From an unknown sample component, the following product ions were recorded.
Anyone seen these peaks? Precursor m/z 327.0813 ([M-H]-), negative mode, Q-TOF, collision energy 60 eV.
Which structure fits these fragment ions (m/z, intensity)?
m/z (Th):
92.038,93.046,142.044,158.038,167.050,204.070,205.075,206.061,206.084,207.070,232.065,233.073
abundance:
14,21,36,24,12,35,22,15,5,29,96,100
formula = C17H16N2O3S
smiles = CCOc1ccc2cc(S(=O)(=O)Nc3ccncc3)ccc2c1
